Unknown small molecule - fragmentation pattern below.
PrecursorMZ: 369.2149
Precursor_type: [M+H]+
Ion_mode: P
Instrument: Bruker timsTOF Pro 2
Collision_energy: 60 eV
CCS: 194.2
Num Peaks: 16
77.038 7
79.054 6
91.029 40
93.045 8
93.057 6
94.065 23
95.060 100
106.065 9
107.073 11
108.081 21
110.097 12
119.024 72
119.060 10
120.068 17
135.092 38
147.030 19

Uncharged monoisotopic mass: 368.2073
Assign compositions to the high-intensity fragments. 147.030 C6H3N4O+, 135.092 C8H11N2+, 120.068 C7H8N2+, 110.097 C7H12N+, 108.081 C7H10N+, 95.060 C5H7N2+, 94.065 C6H8N+, 91.029 C5H3N2+
Annotate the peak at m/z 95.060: C5H7N2+
Which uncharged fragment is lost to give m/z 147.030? C12H22N4
Candidate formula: C18H24N8O
Rings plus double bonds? 11
Proposed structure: CN(CC1CCCN(C)C1c1cnn(C)c1)C(=O)c1cnc2[nH]nnc2c1
